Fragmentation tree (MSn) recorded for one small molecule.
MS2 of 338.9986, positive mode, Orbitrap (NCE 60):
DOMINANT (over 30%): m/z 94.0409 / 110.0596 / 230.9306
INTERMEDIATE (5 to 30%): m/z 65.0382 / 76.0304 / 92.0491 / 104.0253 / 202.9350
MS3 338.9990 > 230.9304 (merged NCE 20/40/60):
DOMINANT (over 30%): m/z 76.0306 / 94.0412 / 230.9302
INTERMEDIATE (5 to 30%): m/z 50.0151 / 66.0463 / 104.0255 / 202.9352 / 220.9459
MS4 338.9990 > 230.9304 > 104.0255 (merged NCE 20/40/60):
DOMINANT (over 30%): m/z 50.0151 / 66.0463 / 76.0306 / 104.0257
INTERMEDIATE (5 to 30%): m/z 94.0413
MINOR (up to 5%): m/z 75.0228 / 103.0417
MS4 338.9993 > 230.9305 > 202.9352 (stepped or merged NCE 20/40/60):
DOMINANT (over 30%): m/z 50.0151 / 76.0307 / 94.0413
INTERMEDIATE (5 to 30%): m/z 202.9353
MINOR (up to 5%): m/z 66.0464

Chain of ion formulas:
C13H12IN2O+ -(C6H8N2)-> C7H4IO+ -(I)-> C7H4O+
C13H12IN2O+ -(C6H8N2)-> C7H4IO+ -(CO)-> C6H4I+
Which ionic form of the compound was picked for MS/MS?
[M+H]+
Determine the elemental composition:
C13H11IN2O
Structure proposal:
Cc1cccnc1NC(=O)c1ccccc1I
